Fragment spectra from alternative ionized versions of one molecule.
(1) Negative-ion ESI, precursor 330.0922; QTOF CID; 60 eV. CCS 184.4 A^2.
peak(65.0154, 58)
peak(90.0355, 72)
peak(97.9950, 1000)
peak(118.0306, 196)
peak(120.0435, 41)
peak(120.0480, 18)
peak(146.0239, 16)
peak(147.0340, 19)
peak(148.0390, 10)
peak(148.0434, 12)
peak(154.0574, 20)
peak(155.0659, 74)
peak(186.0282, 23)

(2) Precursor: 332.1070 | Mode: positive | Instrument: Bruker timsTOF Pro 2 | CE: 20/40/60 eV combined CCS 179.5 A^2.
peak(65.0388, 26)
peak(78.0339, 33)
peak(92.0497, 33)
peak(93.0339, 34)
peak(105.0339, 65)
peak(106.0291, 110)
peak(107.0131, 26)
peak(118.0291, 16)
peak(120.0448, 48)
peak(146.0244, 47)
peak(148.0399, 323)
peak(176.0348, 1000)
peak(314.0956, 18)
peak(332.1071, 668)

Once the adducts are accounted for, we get 331.0995 from 330.0922 as [M-H]-; 331.0997 from 332.1070 as [M+H]+.
1. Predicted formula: C16H17N3O3S
2. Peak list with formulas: from the [M-H]- precursor, 155.0659 C7H11N2S-; 120.0435 C7H6NO-; 118.0306 C7H4NO-; 97.9950 C3H2N2S-; 90.0355 C6H4N-
3. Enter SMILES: CC(C)(C)c1csc(NC(=O)c2cccc3c2OCC(=O)N3)n1
